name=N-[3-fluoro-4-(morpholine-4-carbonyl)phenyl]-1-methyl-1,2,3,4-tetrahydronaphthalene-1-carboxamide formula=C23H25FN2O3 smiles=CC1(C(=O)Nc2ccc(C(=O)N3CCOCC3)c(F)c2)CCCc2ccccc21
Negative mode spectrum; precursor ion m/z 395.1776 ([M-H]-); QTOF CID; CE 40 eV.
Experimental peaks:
s (30-100%):
223.0892 [C11H12FN2O2-], 395.1784 [C23H24FN2O3-]
m (5-30%):
249.0681 [C12H10FN2O3-], 251.0841 [C12H12FN2O3-]
w (0-5%):
110.0410 [C6H5FN-]
CCS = 204.3
